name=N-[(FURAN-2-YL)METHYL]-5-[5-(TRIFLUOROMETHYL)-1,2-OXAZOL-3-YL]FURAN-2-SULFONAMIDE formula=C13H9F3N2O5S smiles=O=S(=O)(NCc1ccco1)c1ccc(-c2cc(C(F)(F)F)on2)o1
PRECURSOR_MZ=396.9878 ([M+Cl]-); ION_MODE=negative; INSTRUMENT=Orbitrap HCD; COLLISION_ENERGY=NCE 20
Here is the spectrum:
mass | Height | annotation
361.010 | 100 | C13H8F3N2O5S-
136.001 | 22 | 
269.053 | 18 | 
